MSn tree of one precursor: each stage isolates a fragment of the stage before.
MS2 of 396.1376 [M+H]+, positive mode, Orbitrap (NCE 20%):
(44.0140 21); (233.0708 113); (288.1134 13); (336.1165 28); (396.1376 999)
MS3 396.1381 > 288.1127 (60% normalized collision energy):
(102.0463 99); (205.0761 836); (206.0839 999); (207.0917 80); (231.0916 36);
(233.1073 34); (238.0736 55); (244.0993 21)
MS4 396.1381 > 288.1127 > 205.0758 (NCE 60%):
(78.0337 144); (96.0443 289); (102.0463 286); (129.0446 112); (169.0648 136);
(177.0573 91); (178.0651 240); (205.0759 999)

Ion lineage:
C21H22N3O3S+ -(C3H8O2S)-> C18H14N3O+ -(C4H5NO)-> C14H9N2+
FORMULA	C21H21N3O3S
CLASS	Amino acids, peptides, and analogues
SMILES	c1(-c2ccccn2)cc(C(=O)NC(CCSC)C(=O)OC)c2ccccc2n1
